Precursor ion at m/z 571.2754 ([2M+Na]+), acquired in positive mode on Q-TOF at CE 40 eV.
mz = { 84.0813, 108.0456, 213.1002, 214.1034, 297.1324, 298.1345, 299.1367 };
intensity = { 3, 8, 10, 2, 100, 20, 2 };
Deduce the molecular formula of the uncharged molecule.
C14H18N4O2
Key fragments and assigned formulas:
297.1324 C14H18N4NaO2+; 213.1002 C11H14N2NaO+; 108.0456 C6H6NO+; 84.0813 C5H10N+
Structure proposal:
N(C(=O)c1c[nH]cc1C)C(C)(c1noc(C)n1)C1CC1
Give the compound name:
N-[1-cyclopropyl-1-(5-methyl-1,2,4-oxadiazol-3-yl)ethyl]-4-methyl-1H-pyrrole-3-carboxamide
